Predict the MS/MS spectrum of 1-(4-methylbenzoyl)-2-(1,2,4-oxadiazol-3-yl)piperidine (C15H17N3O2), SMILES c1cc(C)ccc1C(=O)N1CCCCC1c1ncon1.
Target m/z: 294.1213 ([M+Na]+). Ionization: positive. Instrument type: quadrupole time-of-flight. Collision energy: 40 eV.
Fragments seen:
119.0496,999 [C8H7O+]; 105.0341,28 [C7H5O+]; 91.0541,404 [C7H7+]; 82.0545,25 [C4H6N2+]
